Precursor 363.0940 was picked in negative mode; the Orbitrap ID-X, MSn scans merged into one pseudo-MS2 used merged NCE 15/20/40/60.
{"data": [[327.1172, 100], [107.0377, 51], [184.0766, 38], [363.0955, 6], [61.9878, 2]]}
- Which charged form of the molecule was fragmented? [M+Cl]-
- Formula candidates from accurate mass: C18H20N2O2S (+0.2 ppm), C18H17F5 (-1.3 ppm), C11H23ClFN4O2P (+4.5 ppm), C15H18F6O (-4.8 ppm), C16H25O3PS (-4.9 ppm); 30 CHNOPSFCl formulas within 5 ppm
- Empirical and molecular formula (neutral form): C18H20N2O2S
- Product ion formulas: 327.1172 C18H19N2O2S-, 184.0766 C12H10NO-
- Identify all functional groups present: aniline nitrogen, benzene ring
- Annotated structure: N(CC1CCCO1)C(=S)Nc1ccc(Oc2ccccc2)cc1
